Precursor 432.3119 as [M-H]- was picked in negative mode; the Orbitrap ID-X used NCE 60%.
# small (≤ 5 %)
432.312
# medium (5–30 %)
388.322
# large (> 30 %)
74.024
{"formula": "C26H43NO4", "neutral_losses": "CO2 (carbon dioxide) to 388.322", "rdbe": "6", "np_class": "Terpenoids > Steroids", "smiles": "CC(CCC(=O)NCC(=O)O)C1CCC2C3CCC4CC(O)CCC4(C)C3CCC12C", "name": "Glycolithocholic acid", "main_family": "Hominidae"}
